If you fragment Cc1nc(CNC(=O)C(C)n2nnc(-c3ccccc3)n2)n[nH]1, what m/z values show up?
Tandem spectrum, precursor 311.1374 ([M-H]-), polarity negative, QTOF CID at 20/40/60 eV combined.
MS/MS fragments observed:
188.0834: 100 / 145.0522: 49 <C7H5N4-> / 117.0463: 33 / 311.1381: 22 <C14H15N8O-> / 180.0890: 16 / 137.0468: 15 <C5H5N4O-> / 111.0681: 13 <C4H7N4-> / 121.0518: 9 <C5H5N4-> / 85.0413: 8 / 135.0560: 6 / 199.0987: 5 / 165.0780: 4 <C7H9N4O-> / 161.0719: 4 / 109.0526: 4 <C4H5N4-> / 95.0490: 4 / 89.0396: 3 / 283.1292: 2
